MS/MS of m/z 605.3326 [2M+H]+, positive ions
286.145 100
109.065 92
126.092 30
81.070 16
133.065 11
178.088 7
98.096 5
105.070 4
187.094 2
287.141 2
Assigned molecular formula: C17H22N2O3. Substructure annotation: amide; benzene ring. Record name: N-(2-carbamoylcyclohexyl)-3,4-dihydro-2H-1-benzopyran-4-carboxamide. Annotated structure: NC(=O)C1CCCCC1NC(=O)C1CCOc2ccccc21. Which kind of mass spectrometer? Bruker timsTOF Pro 2. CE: 60 eV. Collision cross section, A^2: 238.4.
